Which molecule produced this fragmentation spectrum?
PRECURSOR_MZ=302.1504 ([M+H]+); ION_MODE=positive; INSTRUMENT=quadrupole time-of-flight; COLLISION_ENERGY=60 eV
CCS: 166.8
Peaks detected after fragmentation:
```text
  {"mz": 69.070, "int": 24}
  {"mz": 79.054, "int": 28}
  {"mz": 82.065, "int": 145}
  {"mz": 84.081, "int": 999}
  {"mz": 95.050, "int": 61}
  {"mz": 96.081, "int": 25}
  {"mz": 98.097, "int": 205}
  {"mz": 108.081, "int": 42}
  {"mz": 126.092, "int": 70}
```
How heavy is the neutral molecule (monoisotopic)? 301.1426
Which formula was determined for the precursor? C16H20N3O3+
Which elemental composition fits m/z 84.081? C5H10N+
Neutral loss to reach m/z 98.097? C10H8N2O3
So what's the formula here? C16H19N3O3
Which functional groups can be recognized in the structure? lactam; methoxy; benzene ring
Q: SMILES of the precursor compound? COc1ccccc1-c1noc(C2CCCCN(C)C2=O)n1
Annotated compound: 3-[3-(2-methoxyphenyl)-1,2,4-oxadiazol-5-yl]-1-methylazepan-2-one
